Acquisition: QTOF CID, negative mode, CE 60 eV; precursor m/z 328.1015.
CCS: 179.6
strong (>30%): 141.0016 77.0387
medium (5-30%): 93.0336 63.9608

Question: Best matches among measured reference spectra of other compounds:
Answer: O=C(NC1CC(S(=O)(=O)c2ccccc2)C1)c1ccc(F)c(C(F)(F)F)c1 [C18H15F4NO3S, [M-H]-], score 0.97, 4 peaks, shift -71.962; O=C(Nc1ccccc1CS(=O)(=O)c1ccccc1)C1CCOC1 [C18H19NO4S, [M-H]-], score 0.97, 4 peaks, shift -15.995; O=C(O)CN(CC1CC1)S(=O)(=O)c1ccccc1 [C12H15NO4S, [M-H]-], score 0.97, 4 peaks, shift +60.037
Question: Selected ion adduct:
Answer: [M-H]-
Question: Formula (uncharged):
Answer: C18H19NO3S
Question: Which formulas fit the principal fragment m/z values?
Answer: 141.0016 C6H5O2S-, 77.0387 C6H5-, 63.9608 O2S-
Question: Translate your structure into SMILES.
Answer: c1ccc(S(=O)(=O)Cc2ccccc2NC(=O)C2CC2C)cc1
